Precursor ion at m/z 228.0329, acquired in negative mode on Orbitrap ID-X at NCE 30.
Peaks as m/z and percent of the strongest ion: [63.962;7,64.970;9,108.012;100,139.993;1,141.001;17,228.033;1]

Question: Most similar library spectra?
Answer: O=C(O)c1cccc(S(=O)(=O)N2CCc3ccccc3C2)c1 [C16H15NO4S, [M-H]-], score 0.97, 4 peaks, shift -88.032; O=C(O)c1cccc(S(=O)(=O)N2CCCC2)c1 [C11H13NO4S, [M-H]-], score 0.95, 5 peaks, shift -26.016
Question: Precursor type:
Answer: [M-H]-
Question: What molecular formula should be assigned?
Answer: C9H11NO4S
Question: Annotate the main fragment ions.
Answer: 141.001 C6H5O2S-; 108.012 C2H6NO2S-; 64.970 HO2S-; 63.962 O2S-
Question: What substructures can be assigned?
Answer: carboxylic acid; sulfonamide; benzene ring
Question: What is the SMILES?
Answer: CN(C)S(=O)(=O)c1cccc(C(=O)O)c1
